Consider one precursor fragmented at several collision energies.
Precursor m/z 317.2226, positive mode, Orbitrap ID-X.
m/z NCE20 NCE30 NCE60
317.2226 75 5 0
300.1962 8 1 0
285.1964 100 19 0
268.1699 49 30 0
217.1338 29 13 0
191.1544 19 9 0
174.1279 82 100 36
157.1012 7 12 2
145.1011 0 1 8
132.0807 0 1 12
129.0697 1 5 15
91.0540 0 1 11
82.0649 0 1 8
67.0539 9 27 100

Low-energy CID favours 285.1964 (C18H25N2O+), whereas high-energy CID favours 67.0539 (C5H7+).
1. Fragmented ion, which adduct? [M+H]+
2. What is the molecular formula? C19H28N2O2
3. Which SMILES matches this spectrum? COC1CCCC1C(=O)N1CCC(CN)(c2ccccc2)CC1
